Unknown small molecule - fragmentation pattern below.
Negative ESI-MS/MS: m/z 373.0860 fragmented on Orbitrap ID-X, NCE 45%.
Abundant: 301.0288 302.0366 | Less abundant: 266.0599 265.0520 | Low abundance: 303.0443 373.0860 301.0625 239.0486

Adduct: [M-H]-
Formula: C18H16ClFN4O2
Smiles: Nc1cc2c(Nc3ccc(F)c(Cl)c3)ncnc2cc1OC1CCOC1
